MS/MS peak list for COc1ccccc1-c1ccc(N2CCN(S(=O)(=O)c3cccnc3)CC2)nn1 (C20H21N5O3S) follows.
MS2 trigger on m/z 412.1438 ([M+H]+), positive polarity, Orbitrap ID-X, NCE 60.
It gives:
peak_mz,rel_int,label
68.049,88,C4H6N+
71.060,86,
185.070,94,
187.086,165,C11H11N2O+
199.087,85,C12H11N2O+
200.095,98,
202.097,699,
212.082,177,C12H10N3O+
214.097,999,C12H12N3O+
226.098,211,C13H12N3O+
228.113,549,C13H14N3O+
240.113,631,C14H14N3O+
242.129,267,C14H16N3O+
255.124,193,C14H15N4O+
269.140,322,C15H17N4O+
